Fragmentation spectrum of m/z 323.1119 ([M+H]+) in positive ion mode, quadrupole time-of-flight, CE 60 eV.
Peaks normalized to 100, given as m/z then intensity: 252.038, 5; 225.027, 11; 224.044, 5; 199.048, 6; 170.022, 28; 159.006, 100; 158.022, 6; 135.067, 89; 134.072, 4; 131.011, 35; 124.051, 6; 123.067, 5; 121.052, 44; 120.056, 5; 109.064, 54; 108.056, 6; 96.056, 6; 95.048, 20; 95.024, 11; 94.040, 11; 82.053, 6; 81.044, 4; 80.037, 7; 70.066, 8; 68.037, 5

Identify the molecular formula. C15H13F3N4O. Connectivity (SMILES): C1CCN(c2ncncc2NC(=O)c2cc(F)c(F)cc2F)C1.
